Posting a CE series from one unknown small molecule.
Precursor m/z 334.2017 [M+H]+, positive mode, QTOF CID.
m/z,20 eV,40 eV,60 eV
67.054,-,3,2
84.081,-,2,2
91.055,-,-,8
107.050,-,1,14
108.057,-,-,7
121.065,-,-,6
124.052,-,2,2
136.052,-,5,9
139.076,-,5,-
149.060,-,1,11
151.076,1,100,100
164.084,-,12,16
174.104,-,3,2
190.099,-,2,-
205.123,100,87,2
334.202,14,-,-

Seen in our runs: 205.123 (C13H17O2+) tops the low-energy scan, 151.076 (C9H11O2+) tops the high-energy scan.
1. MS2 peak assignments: 205.123 C13H17O2+; 164.084 C10H12O2+; 151.076 C9H11O2+; 149.060 C9H9O2+; 107.050 C7H7O+
2. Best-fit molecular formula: C19H27NO4
3. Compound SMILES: C1CCCC1(C(=O)N1CCC(O)CC1)c1ccc(OC)c(OC)c1
